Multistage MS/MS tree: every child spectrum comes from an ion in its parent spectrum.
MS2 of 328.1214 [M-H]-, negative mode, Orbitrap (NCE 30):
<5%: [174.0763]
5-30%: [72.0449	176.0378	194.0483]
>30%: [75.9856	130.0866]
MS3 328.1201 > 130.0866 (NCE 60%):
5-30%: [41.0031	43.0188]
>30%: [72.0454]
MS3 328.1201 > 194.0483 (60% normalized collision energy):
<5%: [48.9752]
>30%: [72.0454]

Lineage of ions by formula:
C15H22NO5S- -(C9H10O3S)-> C6H12NO2-
C15H22NO5S- -(C9H10O)-> C6H12NO4S-
{"formula": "C15H23NO5S", "smiles": "COc1ccc(CCS(=O)(=O)NCC2(O)CCOCC2)cc1"}
